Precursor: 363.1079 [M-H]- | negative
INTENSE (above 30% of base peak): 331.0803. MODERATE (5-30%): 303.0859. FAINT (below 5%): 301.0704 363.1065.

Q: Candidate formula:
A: C18H20O8
Q: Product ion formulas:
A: 331.0803 C17H15O7-, 303.0859 C16H15O6-
Q: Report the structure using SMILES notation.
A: COC(=O)CC1CC2(C(=O)c3c(O)cccc3C2(O)C(=O)OC)C(C)O1
Q: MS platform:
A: Orbitrap ID-X
Q: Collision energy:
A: NCE 20%
